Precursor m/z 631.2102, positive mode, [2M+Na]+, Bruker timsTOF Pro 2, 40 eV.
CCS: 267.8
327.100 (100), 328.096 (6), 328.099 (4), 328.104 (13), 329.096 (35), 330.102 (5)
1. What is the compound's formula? C15H17ClN4O
